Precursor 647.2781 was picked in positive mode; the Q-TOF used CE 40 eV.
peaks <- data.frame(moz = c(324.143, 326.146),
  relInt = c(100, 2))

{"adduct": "[2M+H]+", "formula": "C15H16F3N5", "precursor_ion": "C30H33F6N10+"}
